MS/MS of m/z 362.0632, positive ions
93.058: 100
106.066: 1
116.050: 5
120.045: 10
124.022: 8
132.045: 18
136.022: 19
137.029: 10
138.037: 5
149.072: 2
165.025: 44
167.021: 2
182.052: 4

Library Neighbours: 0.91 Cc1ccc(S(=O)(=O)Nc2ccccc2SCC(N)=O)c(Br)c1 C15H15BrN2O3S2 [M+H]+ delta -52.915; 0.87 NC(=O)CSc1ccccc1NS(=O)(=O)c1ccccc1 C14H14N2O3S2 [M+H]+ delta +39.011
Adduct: [M+H]+
Formula: C16H15N3O3S2
Rdbe: 11
Groups: amide; aniline nitrogen; nitrile; sulfonamide; thioether; benzene ring
Smiles: Cc1cc(C#N)ccc1S(=O)(=O)Nc1ccccc1SCC(N)=O
Instrument: Bruker timsTOF Pro 2
Collision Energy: 40 eV
Ccs: 182.1
